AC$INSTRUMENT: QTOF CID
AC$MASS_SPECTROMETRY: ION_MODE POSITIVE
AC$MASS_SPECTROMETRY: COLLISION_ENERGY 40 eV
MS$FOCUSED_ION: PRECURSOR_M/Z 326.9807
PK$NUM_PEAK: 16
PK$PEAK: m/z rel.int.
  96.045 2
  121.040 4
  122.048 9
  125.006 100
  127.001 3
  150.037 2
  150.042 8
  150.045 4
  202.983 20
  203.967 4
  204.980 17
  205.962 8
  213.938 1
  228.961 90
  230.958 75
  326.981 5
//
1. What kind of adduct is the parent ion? [M+H]+
2. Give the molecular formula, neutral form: C12H11BrN2O2S
3. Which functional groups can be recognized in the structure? amide, pyridine, thiophene, aryl bromide
4. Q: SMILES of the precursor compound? Cc1ccsc1C(=O)Nc1cc(Br)c(=O)n(C)c1
